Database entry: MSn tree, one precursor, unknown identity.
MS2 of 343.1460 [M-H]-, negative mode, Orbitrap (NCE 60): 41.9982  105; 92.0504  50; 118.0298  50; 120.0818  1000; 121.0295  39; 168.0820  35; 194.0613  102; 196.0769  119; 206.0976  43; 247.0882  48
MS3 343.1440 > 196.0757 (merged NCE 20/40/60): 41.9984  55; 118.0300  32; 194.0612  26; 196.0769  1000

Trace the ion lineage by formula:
C22H19N2O2- -(C9H9NO)-> C13H10NO-
formula	C22H20N2O2
smiles	Cc1cccc(C)c1NC(=O)c1ccccc1NC(=O)c1ccccc1
name	2-benzamido-N-(2,6-dimethylphenyl)benzamide
